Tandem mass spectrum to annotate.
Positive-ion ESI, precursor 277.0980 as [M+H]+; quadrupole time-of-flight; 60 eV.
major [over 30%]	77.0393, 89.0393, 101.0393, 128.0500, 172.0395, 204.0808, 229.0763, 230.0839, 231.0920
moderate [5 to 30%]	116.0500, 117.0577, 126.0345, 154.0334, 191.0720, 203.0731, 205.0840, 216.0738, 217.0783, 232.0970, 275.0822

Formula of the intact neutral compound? C17H12N2O2. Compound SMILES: O=C(O)c1ccc2nc(C=Cc3cccnc3)ccc2c1.
